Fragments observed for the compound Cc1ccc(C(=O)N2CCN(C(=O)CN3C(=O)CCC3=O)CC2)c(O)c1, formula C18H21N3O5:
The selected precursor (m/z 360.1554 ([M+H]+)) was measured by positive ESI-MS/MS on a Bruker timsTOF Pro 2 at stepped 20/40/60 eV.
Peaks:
77.039 12 C6H5+
79.055 4 C6H7+
84.045 6 C4H6NO+
87.092 16 C4H11N2+
107.050 10 C7H7O+
112.040 13 C5H6NO2+
135.045 100 C8H7O2+
183.078 2 C8H11N2O3+
226.119 85 C10H16N3O3+
360.156 4 C18H22N3O5+
